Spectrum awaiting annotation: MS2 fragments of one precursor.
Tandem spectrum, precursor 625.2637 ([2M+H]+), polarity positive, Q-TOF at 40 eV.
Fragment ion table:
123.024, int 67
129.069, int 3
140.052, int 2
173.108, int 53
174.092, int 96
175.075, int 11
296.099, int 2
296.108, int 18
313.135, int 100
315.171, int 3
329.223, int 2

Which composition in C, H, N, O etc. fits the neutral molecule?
C18H17FN2O2
What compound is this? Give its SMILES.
C1CC(NC(=O)c2cccc(F)c2)C(c2ccccc2)NC1=O
